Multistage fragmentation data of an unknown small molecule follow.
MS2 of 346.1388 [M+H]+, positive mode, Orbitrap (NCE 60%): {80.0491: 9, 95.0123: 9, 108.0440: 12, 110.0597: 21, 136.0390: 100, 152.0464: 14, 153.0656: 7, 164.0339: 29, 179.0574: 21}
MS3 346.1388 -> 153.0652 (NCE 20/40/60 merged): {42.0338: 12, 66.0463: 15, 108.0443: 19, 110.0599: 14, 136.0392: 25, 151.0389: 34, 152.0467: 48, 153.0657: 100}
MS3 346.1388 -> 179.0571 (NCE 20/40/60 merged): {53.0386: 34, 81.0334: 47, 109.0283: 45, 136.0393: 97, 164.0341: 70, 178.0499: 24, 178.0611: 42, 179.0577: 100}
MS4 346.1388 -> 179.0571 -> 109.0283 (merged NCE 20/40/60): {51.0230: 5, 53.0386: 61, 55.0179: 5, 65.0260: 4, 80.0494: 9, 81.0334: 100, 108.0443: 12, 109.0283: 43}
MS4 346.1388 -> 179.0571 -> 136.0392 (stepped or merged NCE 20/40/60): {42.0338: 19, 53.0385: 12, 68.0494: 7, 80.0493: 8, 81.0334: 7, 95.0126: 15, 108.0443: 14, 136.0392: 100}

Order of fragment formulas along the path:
C17H20N3O5+ -(C10H11NO3)-> C7H9N2O2+
C17H20N3O5+ -(C8H11N2O2)-> C9H9NO3+ -(C2H3O)-> C7H6NO2+
Anyone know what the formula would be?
C17H19N3O5
Structure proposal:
COc1cc(OC)c(OC)cc1C=NNC(=O)c1ccc(=O)n(C)c1
